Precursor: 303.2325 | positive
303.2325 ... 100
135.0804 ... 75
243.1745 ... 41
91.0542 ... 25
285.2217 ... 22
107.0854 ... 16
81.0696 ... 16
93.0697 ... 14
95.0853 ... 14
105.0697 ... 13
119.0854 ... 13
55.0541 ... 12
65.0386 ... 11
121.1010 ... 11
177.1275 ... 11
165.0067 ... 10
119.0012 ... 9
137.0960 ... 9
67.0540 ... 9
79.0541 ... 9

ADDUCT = [M+H-H2O]+
CANDIDATE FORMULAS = C13H32N6OS (-0.1 ppm), C17H33FO4 (-1.6 ppm), C20H32O3 (+2.0 ppm), C18H34F2S (+2.7 ppm), C15H33ClN4O (+4.7 ppm)
FORMULA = C20H32O3
PRECURSOR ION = C20H31O2+
CLASS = Diterpenoids
NAME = DITERPENE DERIV 329
SMILES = CC1=CC(=O)CC2C1(C)CCC(C)C2(C)CCC(C)CC(=O)O
INSTRUMENT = Orbitrap ID-X, MSn scans merged into one pseudo-MS2
COLLISION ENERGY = stepped or merged NCE 20/30/40/60
